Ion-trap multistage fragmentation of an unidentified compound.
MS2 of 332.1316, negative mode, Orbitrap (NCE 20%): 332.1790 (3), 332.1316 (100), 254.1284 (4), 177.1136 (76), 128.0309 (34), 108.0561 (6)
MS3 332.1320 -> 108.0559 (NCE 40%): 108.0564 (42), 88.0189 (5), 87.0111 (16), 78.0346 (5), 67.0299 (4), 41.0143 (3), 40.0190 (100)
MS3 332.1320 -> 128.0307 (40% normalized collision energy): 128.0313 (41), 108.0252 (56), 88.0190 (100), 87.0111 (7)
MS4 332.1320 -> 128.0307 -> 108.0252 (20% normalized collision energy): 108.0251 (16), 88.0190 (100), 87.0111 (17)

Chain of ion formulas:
C16H16F2N5O- -(C11H10F2N2O)-> C5H6N3-
- Ion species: [M-H]-
- What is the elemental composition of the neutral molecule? C16H17F2N5O
- Name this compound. N-(3,5-difluorophenyl)-4-(6-methylpyridazin-3-yl)piperazine-1-carboxamide
- Structural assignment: Cc1ccc(N2CCN(C(=O)Nc3cc(F)cc(F)c3)CC2)nn1
